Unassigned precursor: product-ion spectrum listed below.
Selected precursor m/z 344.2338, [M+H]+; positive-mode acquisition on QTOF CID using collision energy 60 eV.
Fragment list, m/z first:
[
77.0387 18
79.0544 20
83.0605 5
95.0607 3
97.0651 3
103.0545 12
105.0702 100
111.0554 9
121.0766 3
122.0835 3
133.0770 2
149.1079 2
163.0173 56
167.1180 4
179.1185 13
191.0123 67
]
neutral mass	343.2260
precursor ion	C20H30N3O2+
fragments	179.1185 C10H15N2O+, 167.1180 C9H15N2O+, 111.0554 C5H7N2O+, 105.0702 C8H9+, 103.0545 C8H7+, 83.0605 C4H7N2+, 79.0544 C6H7+, 77.0387 C6H5+
diagnostic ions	77.0387 = phenyl
formula	C20H29N3O2
rdbe	8
groups	alcohol, tertiary amine, benzene ring, imidazole
smiles	Cc1ccc(CN(CCO)CC2CCCOC2c2nccn2C)cc1
